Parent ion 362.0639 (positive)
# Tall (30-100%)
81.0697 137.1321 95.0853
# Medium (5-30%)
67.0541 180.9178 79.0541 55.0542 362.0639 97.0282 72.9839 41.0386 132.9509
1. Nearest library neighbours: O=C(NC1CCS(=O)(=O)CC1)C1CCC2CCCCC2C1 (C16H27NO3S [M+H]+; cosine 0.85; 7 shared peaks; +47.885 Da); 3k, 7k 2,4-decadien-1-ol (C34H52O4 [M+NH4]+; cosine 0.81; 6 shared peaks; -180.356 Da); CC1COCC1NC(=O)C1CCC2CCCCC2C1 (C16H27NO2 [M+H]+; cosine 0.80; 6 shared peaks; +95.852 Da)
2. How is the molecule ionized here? [M+H]+
3. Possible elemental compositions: C13H16FN3O4S2 (0.0 ppm), C15H20ClNO3S2 (-1.9 ppm), C10H17F2N3O5S2 (-3.2 ppm), C14H17FNO5PS (+4.8 ppm); 63 CHNOPSFCl formulas within 5 ppm
4. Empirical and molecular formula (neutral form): C15H20ClNO3S2
5. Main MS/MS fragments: 180.9178 C4H2ClO2S2+, 137.1321 C10H17+, 95.0853 C7H11+, 81.0697 C6H9+, 67.0541 C5H7+
6. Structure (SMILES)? O=C(NS(=O)(=O)c1sccc1Cl)C1CCC2CCCCC2C1
7. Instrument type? Orbitrap ID-X, MSn scans merged into one pseudo-MS2
8. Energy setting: stepped or merged NCE 20/30/40/60
